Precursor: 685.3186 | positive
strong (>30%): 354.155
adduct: [2M+Na]+
formula: C16H21N5O3
instrument: Bruker timsTOF Pro 2
collision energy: 20 eV
ccs: 258.8
